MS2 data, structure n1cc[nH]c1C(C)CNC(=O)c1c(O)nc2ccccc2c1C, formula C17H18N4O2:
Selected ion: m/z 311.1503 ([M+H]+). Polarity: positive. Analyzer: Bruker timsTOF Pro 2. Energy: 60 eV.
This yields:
- INTENSE (> 30 %): 130.066 [C9H8N+]
- MODERATE (5–30 %): 77.039 [C6H5+] / 103.055 / 109.077 [C6H9N2+] / 115.055 / 186.056 [C11H8NO2+]
- FAINT (≤ 5 %): 69.045 [C3H5N2+] / 81.045 [C4H5N2+] / 97.077 [C5H9N2+] / 128.050 [C9H6N+] / 158.060 [C10H8NO+]
CCS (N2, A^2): 170.6
